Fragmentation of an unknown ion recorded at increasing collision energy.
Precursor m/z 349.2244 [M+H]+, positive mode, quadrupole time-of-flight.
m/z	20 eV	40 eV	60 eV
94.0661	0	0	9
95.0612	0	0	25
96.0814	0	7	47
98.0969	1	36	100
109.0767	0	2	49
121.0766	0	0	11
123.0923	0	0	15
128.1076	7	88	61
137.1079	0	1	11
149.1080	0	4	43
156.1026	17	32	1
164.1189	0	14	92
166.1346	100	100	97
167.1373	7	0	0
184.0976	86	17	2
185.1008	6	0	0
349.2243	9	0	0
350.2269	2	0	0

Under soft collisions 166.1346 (C9H16N3+) leads; under hard collisions 98.0969 (C6H12N+) leads.
Which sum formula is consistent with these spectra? C18H28N4O3. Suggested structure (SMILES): COC1CCCCN(CC(=O)N2CCC(c3cc(C)n[nH]3)CC2)C1=O.
